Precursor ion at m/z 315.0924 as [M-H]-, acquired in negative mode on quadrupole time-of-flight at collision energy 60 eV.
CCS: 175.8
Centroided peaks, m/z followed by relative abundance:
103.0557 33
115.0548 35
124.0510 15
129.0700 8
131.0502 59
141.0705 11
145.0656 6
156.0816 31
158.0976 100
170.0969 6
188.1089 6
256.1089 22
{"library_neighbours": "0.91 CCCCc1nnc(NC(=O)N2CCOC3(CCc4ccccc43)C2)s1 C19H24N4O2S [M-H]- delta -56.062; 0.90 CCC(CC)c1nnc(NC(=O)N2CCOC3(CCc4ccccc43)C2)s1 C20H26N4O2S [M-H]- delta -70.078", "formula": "C15H16N4O2S", "rdbe": "10", "smiles": "O=C(Nc1nncs1)N1CCOC2(CCc3ccccc32)C1"}
